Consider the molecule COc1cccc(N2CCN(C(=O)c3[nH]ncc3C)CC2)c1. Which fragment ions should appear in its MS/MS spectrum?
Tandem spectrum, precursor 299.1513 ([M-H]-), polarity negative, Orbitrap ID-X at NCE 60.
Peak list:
msms:
  - [41.998, 26]
  - [80.050, 100]
  - [81.045, 31]
  - [107.037, 17]
  - [145.053, 22]
  - [160.076, 10]
